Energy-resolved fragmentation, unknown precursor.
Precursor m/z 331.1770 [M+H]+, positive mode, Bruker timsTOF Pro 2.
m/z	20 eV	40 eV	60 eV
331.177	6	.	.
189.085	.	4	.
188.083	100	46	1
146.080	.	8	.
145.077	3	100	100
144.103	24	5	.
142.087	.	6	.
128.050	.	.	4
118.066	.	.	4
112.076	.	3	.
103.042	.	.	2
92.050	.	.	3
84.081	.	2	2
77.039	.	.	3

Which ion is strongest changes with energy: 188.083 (C10H10N3O+) at the low end, 145.077 (C9H9N2+) at the high end.
{"fragments": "188.083 C10H10N3O+; 145.077 C9H9N2+; 144.103 C7H14NO2+", "formula": "C17H22N4O3", "name": "methyl 1-{[(1-methyl-1H-1,3-benzodiazol-2-yl)methyl]carbamoyl}piperidine-3-carboxylate", "smiles": "C1C(C(=O)OC)CCCN1C(=O)NCc1nc2ccccc2n1C"}
